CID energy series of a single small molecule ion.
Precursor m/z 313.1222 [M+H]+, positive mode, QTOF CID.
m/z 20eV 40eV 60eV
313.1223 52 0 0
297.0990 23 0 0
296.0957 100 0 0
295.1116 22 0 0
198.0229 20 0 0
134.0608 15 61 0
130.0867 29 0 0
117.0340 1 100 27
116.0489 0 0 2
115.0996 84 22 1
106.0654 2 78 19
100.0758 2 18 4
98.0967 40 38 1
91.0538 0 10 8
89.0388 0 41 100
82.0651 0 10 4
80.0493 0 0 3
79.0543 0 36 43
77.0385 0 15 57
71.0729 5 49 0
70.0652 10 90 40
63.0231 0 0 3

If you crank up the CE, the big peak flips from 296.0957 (C14H18NO4S+) to 89.0388 (C7H5+).
Q: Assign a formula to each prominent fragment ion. 296.0957 C14H18NO4S+, 295.1116 C14H19N2O3S+, 198.0229 C8H8NO3S+, 134.0608 C8H8NO+, 117.0340 C8H5O+, 115.0996 C6H13NO+, 106.0654 C7H8N+, 100.0758 C5H10NO+. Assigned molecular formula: C14H20N2O4S. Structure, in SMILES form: Cc1ccc(S(=O)(=O)N2CC(C)OC(C)C2)cc1C(N)=O.
